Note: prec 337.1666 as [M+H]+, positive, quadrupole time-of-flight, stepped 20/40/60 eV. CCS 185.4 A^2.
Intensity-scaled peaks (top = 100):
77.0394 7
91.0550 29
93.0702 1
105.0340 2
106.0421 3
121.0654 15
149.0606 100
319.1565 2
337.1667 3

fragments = 149.0606 C9H9O2+; 121.0654 C8H9O+; 91.0550 C7H7+
diagnostic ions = 77.0394 = phenyl
formula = C19H20N4O2
smiles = CCc1n[nH]c(-c2ccccc2NC(=O)c2ccc(C)c(OC)c2)n1
